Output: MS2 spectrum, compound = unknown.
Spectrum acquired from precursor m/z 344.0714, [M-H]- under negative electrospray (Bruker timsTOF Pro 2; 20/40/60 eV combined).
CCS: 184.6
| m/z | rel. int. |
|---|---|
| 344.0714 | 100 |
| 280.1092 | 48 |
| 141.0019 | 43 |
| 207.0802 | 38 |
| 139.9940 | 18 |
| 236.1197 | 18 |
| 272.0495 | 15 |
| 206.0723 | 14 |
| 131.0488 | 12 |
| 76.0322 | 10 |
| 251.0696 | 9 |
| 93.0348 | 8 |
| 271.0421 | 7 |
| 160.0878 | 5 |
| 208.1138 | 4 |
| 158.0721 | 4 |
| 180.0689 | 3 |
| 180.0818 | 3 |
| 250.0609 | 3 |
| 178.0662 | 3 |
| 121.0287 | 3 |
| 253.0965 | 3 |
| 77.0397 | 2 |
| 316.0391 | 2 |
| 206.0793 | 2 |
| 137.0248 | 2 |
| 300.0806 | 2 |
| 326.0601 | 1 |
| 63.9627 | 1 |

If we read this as [M-H]-, the neutral should be 344.0714 + 1.0073 = 345.0787 Da.
Mass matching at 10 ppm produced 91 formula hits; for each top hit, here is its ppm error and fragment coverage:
C16H15N3O4S +1.0 ppm, 99%
C13H16FN3O5S -2.3 ppm, 87%
C11H16ClN7O2S +3.5 ppm, 92%
C10H16N7O3PS +4.0 ppm, 92%
The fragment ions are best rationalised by C16H15N3O4S (delta +1.0 ppm, RDBE 11).
Candidate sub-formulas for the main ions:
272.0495 C13H10N3O2S-, loss of C3H4O2
160.0878 C9H10N3-, loss of C7H4O4S
158.0721 C9H8N3-, loss of C7H6O4S
141.0019 C6H5O2S-, loss of C10H9N3O2
93.0348 C6H5O-, loss of C10H9N3O3S
76.0322 C6H4-, loss of C10H10N3O4S
Name: 4-[(2-ethyl-2H-indazol-6-yl)sulfamoyl]benzoic acid; Formula: C16H15N3O4S; SMILES: CCn1cc2ccc(NS(=O)(=O)c3ccc(C(=O)O)cc3)cc2n1
